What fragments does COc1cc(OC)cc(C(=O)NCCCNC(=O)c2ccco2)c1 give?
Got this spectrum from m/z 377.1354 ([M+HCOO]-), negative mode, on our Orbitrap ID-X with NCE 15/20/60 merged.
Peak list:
x 41.998, intensity 20, ion CNO- / x 44.998, intensity 58 / x 67.019, intensity 3, ion C4H3O- / x 331.130, intensity 100, ion C17H19N2O5-
